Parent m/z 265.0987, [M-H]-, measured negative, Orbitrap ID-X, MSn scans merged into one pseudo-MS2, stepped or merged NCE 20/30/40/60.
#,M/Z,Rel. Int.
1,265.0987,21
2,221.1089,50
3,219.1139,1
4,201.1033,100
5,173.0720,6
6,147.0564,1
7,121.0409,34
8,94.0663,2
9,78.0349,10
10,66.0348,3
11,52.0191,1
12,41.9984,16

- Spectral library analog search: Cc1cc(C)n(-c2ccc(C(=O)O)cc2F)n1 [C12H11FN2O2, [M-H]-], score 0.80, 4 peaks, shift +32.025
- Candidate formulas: C9H14N8S (-0.9 ppm), C7H16FN6O2P (+1.3 ppm), C13H15FN2O3 (-2.6 ppm), C14H19O3P (-4.5 ppm); 12 CHNOPSFCl formulas within 5 ppm
- Top-ranked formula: C13H15FN2O3
- Which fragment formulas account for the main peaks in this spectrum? 221.1089 C12H14FN2O-; 201.1033 C12H13N2O-; 121.0409 C6H5N2O-
- Signature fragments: 41.9984 = cyanate
- How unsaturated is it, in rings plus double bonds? 7
- SMILES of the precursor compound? O=C(O)c1cncc(C(=O)NC2CCCCC2F)c1
